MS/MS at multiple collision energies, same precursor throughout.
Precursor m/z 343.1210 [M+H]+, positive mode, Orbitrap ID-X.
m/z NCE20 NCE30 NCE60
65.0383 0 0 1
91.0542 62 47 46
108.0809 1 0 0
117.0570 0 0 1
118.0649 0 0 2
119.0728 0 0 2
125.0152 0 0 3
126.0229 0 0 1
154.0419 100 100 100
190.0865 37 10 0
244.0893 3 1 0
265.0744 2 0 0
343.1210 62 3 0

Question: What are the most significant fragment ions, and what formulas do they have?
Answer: 190.0865 C11H12NO2+; 154.0419 C8H9ClN+; 91.0542 C7H7+
Question: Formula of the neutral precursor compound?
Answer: C19H19ClN2O2
Question: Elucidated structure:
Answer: Cc1c(Cl)cccc1N1CC(C(=O)NCc2ccccc2)CC1=O
